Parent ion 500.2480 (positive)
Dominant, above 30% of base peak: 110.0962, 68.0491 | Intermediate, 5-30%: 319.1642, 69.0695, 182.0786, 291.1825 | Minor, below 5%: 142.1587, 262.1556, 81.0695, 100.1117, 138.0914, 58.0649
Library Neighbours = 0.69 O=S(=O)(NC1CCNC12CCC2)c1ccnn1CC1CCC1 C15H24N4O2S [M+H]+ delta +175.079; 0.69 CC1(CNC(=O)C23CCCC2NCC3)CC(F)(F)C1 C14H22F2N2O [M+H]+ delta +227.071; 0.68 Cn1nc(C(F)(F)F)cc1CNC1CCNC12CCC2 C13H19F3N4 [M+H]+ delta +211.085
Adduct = [M+H]+
Formula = C23H32F3N5O4
Fragments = 182.0786 C7H11F3NO+; 110.0962 C7H12N+; 69.0695 C5H9+; 68.0491 C4H6N+
Groups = amide; lactam; nitrile; piperidine; pyrrolidine; trifluoromethyl
Smiles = CC(C)(C)C(NC(=O)C(F)(F)F)C(=O)N1CC2C(C1C(=O)NC(C#N)CC1CCNC1=O)C2(C)C
Name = Nirmatrelvir
Instrument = Orbitrap ID-X
Collision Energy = NCE 20/30/60 merged
